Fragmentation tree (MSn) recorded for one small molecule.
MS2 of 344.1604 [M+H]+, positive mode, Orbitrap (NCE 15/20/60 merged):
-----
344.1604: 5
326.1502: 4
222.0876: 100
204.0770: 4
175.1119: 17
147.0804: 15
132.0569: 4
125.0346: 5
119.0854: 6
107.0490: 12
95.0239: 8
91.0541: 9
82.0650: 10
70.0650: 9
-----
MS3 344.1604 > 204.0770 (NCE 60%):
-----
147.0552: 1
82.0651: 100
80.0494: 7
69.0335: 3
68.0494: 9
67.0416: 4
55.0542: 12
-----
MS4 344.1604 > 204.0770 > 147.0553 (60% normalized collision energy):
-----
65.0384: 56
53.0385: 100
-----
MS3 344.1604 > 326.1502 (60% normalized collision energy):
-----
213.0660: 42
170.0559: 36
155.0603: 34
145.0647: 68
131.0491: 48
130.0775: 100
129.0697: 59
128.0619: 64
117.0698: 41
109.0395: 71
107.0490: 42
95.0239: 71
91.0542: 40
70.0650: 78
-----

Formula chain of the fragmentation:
C18H22N3O4+ -(C8H12O2)-> C10H10N3O2+ -(C2H3NO)-> C8H7N2O+
C18H22N3O4+ -(H2O)-> C18H20N3O3+
So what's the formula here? C18H21N3O4. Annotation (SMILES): CCOc1ccc(C2CCCN2C(=O)Cn2ccc(C(=O)O)n2)cc1.
